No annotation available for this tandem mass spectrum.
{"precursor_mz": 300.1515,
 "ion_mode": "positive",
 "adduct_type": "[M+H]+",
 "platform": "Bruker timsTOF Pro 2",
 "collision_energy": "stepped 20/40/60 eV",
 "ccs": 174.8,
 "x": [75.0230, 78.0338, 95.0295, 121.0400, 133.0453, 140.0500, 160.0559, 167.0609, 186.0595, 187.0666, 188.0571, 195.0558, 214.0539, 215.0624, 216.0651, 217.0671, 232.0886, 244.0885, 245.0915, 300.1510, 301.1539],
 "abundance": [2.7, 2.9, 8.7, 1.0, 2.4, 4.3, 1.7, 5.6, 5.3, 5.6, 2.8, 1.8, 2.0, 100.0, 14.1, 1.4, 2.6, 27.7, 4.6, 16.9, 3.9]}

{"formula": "C17H18FN3O", "smiles": "c1(F)cccc(Nc2ncccc2C(=O)N2CCC2(C)C)c1"}
